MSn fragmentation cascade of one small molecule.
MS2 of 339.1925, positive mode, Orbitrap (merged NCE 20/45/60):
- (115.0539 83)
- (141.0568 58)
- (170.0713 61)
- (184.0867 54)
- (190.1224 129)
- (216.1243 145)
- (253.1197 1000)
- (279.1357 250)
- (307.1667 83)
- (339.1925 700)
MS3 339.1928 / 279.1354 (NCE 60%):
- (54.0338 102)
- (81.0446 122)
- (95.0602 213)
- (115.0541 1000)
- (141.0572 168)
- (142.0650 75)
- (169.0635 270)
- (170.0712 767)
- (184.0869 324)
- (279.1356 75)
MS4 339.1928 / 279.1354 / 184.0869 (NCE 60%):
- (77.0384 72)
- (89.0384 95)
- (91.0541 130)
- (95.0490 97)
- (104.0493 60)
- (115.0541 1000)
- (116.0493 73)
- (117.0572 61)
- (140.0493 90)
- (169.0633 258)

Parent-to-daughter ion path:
C18H23N6O+, minus C3H8O gives C15H15N6+
{"adduct": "[M+H]+", "formula": "C18H22N6O", "smiles": "COC1CCN(c2nnc(-c3cc(-c4ccccc4)n[nH]3)n2C)CC1"}
